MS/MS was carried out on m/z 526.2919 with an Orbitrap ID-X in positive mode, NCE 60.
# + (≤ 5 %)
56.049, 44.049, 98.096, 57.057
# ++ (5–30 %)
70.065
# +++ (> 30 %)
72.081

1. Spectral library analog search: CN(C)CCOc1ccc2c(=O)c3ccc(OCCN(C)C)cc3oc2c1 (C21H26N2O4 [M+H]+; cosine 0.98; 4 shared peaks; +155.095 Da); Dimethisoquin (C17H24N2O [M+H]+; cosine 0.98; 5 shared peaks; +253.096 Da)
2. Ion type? [M+H]+
3. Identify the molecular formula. C30H35N7O2
4. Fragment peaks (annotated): 72.081 C4H10N+, 70.065 C4H8N+
5. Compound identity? Almonertinib
6. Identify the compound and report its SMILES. C=CC(=O)Nc1cc(Nc2nccc(-c3cn(C4CC4)c4ccccc34)n2)c(OC)cc1N(C)CCN(C)C
